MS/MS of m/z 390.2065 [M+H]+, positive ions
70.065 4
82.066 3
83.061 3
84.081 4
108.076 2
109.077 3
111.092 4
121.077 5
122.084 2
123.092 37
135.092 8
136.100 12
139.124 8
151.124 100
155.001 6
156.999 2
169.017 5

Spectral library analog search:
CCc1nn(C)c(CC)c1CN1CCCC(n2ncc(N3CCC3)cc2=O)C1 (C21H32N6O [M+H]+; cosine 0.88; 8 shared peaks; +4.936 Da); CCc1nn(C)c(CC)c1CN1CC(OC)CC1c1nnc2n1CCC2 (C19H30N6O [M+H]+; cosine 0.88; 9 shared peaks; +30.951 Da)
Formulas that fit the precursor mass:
C17H29ClFN5O2 (-0.4 ppm), C20H28ClN5O (+2.5 ppm), C15H25F6N5 (-5.6 ppm), C14H27N7O6 (-7.9 ppm); 70 CHNOPSFCl formulas within 10 ppm
Which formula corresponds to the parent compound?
C20H28ClN5O
Main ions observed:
151.124 C9H15N2+, 139.124 C8H15N2+, 136.100 C8H12N2+, 135.092 C8H11N2+, 123.092 C7H11N2+
What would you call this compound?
3-chloro-N-[(3,5-diethyl-1-methyl-1H-pyrazol-4-yl)methyl]-5-(piperidine-1-carbonyl)pyridin-2-amine
Proposed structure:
CCc1nn(C)c(CC)c1CNc1ncc(C(=O)N2CCCCC2)cc1Cl
MS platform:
Bruker timsTOF Pro 2
Collision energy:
60 eV
CCS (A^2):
204.8
